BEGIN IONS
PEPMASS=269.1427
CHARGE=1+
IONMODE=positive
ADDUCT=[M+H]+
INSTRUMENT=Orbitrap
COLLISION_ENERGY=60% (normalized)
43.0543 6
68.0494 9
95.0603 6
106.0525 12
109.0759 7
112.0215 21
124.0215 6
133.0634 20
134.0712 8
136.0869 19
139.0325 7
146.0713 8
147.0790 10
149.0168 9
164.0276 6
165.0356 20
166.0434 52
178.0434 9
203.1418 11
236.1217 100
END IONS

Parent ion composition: C12H21N4OS+. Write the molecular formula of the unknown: C12H20N4OS. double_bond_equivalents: 5. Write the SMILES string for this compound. CC(C)CCNc1ncnc2c1S(=N)(=O)CCC2.
